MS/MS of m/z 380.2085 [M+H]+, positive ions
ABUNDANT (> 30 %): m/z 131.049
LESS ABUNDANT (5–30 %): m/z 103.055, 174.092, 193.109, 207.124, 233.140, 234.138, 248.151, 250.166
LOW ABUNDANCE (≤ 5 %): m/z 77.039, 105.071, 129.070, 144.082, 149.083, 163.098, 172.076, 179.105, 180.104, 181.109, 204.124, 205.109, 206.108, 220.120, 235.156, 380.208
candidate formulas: C21H25N5O2 (+1.1 ppm), C20H30ClN3O2 (-3.8 ppm), C21H30FNO2S (+8.2 ppm); 43 CHNOPSFCl formulas within 10 ppm
formula: C21H25N5O2
smiles: O=C(C1Cc2ccccc21)N1CCN(c2cc(N3CCOCC3)ncn2)CC1
instrument: Bruker timsTOF Pro 2
collision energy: 40 eV
ccs: 194.0
